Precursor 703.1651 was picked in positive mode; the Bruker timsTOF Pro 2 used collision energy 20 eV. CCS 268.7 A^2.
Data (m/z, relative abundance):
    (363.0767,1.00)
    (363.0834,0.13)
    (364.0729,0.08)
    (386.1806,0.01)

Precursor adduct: [2M+Na]+
Exact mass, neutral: 340.0882
State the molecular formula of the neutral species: C18H16N2O3S
